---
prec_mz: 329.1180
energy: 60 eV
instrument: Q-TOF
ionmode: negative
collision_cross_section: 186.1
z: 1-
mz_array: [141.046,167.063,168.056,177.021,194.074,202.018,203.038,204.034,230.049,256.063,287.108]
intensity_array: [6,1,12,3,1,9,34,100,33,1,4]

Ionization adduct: [M-H]-. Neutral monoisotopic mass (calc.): 330.1247. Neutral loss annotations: C2H2O (ketene) to 287.108. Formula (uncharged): C17H19ClN4O. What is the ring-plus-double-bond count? 10. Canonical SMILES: CC(=O)N1CCC(Nc2cc(-c3cccc(Cl)c3)ncn2)CC1. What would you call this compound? 1-(4-{[6-(3-chlorophenyl)pyrimidin-4-yl]amino}piperidin-1-yl)ethan-1-one.
